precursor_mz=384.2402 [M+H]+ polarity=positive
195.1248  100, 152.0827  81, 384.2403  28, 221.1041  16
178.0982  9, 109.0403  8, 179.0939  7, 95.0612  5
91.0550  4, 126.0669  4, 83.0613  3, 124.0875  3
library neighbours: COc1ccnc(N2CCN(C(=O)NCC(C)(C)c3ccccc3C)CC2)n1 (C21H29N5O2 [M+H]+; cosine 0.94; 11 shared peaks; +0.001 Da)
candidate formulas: C13H31ClFN9O (+1.3 ppm), C21H29N5O2 (+2.1 ppm), C18H30F5N3 (-8.0 ppm); 35 CHNOPSFCl formulas within 10 ppm
formula: C21H29N5O2
precursor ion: C21H30N5O2+
fragments: 221.1041 C10H13N4O2+; 195.1248 C9H15N4O+; 152.0827 C7H10N3O+
diagnostic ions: 91.0550 = benzyl/tropylium
groups: methoxy, urea, benzene ring, piperazine, pyrimidine
smiles: COc1ccnc(N2CCN(C(=O)NCC(C)(C)Cc3ccccc3)CC2)n1
instrument: Bruker timsTOF Pro 2
collision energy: 20/40/60 eV combined
ccs: 185.6
